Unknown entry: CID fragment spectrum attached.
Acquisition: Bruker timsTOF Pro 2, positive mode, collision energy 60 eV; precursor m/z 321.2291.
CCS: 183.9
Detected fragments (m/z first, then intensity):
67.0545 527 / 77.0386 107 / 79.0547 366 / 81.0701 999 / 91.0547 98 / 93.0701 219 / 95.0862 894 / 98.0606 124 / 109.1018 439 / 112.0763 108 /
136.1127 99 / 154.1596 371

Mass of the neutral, [M+H]+ basis: 321.2291 - 1.0073 = 320.2218 Da
Candidates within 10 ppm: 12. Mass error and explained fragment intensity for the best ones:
C10H28N10S -0.3 ppm, 95%
C17H28N4O2 +1.9 ppm, 100%
C12H26F2N8 -9.4 ppm, 95%
Fragment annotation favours C17H28N4O2, with a +1.9 ppm error and RDBE of 6.
Can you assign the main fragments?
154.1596 C10H20N+, loss of C7H9N3O2
109.1018 C8H13+, loss of C9H16N4O2
95.0862 C7H11+, loss of C10H18N4O2
81.0701 C6H9+, loss of C11H20N4O2
67.0545 C5H7+, loss of C12H22N4O2
Likely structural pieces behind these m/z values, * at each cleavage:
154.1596 *N1CCC2(CCCCC2)CC1
81.0701 *C1(*)CCCCC1
67.0545 *CCCCC*
The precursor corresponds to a C17H28N4O2 species with structure Cc1noc(CCCNC(=O)N2CCC3(CCCCC3)CC2)n1.
